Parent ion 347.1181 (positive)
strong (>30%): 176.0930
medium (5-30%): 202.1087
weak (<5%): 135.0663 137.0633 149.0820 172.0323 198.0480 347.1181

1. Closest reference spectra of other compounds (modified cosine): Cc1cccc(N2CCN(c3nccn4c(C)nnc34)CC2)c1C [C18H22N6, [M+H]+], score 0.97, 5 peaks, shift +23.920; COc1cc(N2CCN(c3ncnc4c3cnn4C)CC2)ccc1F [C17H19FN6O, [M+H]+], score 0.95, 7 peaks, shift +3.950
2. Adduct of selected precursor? [M+H]+
3. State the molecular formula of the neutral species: C16H16ClFN6
4. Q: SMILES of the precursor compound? Cn1cnc2c(N3CCN(c4ccc(F)c(Cl)c4)CC3)ncnc21
5. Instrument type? Orbitrap ID-X
6. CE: NCE 45%
